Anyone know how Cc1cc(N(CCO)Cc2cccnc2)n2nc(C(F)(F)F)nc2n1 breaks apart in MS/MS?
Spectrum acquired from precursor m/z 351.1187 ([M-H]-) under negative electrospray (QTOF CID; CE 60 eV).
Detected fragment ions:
HIGH (> 30 %): 106.0412, 133.0519 [C6H5N4-], 201.0401 [C7H4F3N4-]. MID (5–30 %): 91.0291, 132.0449 [C8H6NO-], 133.0595, 151.0253, 175.0228. LOW (≤ 5 %): 66.0098, 133.0015, 150.0166, 152.0240, 161.0089, 177.0033, 237.0885 [C12H9N6-].
